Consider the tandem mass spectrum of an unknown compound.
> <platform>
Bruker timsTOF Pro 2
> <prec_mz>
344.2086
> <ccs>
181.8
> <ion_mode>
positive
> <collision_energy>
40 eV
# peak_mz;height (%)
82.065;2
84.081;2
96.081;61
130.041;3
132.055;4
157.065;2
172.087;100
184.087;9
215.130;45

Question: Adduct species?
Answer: [M+H]+
Question: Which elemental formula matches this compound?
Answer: C18H25N5O2
Question: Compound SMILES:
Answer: c1(C#N)ccc(NCC2CCN(CCC(=O)N3CCOCC3)C2)nc1
